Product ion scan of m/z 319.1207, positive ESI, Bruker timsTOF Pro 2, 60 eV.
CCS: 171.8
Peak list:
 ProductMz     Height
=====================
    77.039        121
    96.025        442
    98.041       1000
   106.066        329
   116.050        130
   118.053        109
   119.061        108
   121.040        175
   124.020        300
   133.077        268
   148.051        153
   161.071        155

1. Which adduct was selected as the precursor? [M+H]+
2. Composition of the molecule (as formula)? C15H15FN4O3
3. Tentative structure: c1(C(=O)N2CCCCC2c2[nH]ncc2C(=O)O)ccncc1F
